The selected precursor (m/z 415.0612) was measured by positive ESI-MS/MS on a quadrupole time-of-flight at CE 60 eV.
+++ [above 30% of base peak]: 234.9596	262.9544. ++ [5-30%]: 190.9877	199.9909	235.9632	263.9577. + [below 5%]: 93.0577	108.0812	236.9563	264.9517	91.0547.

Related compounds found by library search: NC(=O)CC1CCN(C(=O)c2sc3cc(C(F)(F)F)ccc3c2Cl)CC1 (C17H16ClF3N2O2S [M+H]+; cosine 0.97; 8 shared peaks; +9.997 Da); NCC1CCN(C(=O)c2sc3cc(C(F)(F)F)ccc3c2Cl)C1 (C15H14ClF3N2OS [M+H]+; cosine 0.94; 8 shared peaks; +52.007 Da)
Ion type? [M+H]+
Exact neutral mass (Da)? 414.0529
Neutral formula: C17H14ClF3N4OS
Fragment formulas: 262.9544 C10H3ClF3OS+, 234.9596 C9H3ClF3S+
What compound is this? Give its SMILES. O=C(c1sc2cc(C(F)(F)F)ccc2c1Cl)N1CCCC(c2c[nH]nn2)C1
Common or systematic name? 1-[3-chloro-6-(trifluoromethyl)-1-benzothiophene-2-carbonyl]-3-(1H-1,2,3-triazol-4-yl)piperidine
